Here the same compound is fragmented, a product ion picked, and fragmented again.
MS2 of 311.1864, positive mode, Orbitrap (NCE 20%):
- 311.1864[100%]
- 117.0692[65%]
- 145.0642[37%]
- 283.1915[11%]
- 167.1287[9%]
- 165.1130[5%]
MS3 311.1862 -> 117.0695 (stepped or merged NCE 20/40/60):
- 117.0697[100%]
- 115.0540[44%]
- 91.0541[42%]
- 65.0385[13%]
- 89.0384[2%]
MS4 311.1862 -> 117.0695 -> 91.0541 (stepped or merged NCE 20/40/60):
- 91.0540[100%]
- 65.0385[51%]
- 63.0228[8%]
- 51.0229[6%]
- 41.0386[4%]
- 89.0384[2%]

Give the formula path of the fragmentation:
C18H23N4O+ -(C9H14N4O)-> C9H9+ -(C2H2)-> C7H7+
1. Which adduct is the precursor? [M+H]+
2. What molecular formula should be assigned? C18H22N4O
3. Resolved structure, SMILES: c1(C2(C(=O)N3CCC(c4n[nH]c(C)n4)CC3)CC2)ccccc1
